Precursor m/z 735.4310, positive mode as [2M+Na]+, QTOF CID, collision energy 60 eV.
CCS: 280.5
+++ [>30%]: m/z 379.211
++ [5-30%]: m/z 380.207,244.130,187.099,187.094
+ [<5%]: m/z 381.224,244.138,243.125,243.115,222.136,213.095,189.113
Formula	C20H28N4O2
Fragments	379.211 C20H28N4NaO2+; 243.125 C13H15N4O+; 187.099 C10H11N4+
Smiles	C(C)c1nc2n(n1)CCCC2NC(=O)C(C)Oc1cccc(C(C)C)c1
